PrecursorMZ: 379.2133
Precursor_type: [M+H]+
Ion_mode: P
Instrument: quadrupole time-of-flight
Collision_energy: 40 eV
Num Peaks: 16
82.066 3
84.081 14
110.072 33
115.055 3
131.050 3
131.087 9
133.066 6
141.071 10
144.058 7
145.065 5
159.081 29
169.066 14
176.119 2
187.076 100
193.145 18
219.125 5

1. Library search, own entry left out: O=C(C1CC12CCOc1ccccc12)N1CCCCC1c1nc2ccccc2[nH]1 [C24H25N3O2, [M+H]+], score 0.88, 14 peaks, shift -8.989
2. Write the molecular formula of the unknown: C22H26N4O2
3. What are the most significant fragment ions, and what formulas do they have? 193.145 C10H17N4+, 187.076 C12H11O2+, 169.066 C12H9O+, 159.081 C11H11O+, 141.071 C11H9+, 131.087 C10H11+, 110.072 C5H8N3+, 84.081 C5H10N+
4. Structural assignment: CN(c1cccnn1)C1CCN(C(=O)C2CC23CCOc2ccccc23)CC1
